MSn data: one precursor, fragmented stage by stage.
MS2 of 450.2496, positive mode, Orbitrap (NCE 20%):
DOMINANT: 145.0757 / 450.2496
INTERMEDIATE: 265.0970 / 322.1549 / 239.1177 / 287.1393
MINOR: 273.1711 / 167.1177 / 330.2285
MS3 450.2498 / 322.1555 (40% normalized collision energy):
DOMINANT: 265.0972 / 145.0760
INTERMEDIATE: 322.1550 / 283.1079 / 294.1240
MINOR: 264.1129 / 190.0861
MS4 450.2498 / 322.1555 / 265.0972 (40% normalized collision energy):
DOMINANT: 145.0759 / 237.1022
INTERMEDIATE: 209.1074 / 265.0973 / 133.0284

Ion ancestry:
C25H32N5O3+, minus C6H12N2O gives C19H20N3O2+, minus C3H7N gives C16H13N2O2+
ADDUCT	[M+H]+
FORMULA	C25H31N5O3
SMILES	Cc1ccc2nc(COc3ccccc3C(=O)NCCCN3CCCC(C(N)=O)C3)cn2c1
